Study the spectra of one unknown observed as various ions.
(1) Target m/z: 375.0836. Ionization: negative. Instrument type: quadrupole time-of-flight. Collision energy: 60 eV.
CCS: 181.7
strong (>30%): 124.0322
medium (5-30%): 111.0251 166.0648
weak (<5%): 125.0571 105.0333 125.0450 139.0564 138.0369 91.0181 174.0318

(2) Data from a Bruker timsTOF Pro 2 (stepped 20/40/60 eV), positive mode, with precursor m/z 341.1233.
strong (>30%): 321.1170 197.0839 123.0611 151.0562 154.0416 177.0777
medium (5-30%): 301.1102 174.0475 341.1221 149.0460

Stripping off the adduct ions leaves 340.1142 from 375.0836 as [M+Cl]-; 340.1160 from 341.1233 as [M+H]+.
{"formula": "C15H15F3N4O2", "fragments": "from the [M+H]+ precursor, 321.1170 C15H15F2N4O2+; 301.1102 C15H14FN4O2+; 174.0475 C6H6F2N3O+; 154.0416 C6H5FN3O+; 149.0460 C6H5N4O+", "smiles": "C1CN(C(=O)Nc2cnn(C)c2C(F)F)Cc2c(F)cccc2O1", "name": "N-[5-(difluoromethyl)-1-methyl-1H-pyrazol-4-yl]-6-fluoro-2,3,4,5-tetrahydro-1,4-benzoxazepine-4-carboxamide"}
